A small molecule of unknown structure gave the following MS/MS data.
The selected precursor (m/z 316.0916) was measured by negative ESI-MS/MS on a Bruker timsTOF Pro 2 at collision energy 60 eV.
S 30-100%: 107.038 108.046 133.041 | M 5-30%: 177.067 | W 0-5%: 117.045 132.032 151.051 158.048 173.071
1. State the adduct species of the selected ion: [M-H]-
2. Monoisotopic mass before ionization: 317.0987
3. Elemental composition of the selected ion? C13H13F3N3O3-
4. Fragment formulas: 133.041 C7H5N2O-; 108.046 C6H6NO-; 107.038 C6H5NO-
5. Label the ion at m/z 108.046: C6H6NO-
6. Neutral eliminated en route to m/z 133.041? C6H8F3NO2
7. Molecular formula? C13H14F3N3O3
8. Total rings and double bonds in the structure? 7
9. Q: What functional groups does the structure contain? amide; lactam; pyridine; trifluoromethyl
10. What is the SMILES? Cc1cncc(C(=O)NC2CCN(CC(F)(F)F)C2=O)c1O
